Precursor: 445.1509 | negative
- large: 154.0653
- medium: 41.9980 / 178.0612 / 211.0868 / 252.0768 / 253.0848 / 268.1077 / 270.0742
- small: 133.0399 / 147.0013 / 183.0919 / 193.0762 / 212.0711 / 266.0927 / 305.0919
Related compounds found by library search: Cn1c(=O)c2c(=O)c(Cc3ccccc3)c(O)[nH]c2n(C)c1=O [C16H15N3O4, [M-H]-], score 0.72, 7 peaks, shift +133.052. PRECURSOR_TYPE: [M-H]-. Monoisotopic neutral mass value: 446.1590. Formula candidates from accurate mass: C24H22N4O5 (-1.9 ppm), C24H25ClF2N2O2 (+2.0 ppm), C30H20F2N2 (-2.9 ppm); 123 CHNOPSFCl formulas within 5 ppm. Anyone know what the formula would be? C24H22N4O5. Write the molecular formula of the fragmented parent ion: C24H21N4O5-. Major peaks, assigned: 252.0768 C14H10N3O2-, 178.0612 C8H8N3O2-, 41.9980 CNO-. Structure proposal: O=c1n(C)c(=O)c2cc(C(=O)Nc3ccc4c(c3)OCCO4)n(Cc3ccccc3)c2n1C. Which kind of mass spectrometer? Orbitrap ID-X. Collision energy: NCE 60.
